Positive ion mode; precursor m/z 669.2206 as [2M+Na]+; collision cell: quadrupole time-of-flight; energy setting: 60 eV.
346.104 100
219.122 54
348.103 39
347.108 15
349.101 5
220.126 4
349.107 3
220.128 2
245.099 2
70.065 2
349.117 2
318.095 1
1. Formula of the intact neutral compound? C14H18ClN5O2
2. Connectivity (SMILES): O=C(NC1CCCCC1n1cc(CO)nn1)c1cc(Cl)c[nH]1
